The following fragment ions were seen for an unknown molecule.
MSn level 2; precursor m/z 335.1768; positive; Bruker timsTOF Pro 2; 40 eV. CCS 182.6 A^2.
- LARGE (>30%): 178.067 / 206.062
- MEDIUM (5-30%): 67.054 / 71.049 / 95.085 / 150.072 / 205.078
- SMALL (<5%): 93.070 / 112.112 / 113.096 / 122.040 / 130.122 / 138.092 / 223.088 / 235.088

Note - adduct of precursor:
[M+H]+
Composition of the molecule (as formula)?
C18H23FN2O3
Detected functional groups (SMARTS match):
amide; lactam; benzene ring; aryl fluoride
Annotation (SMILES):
O=C(NCCC1CCCCO1)C1CCN(c2ccc(F)cc2)C1=O
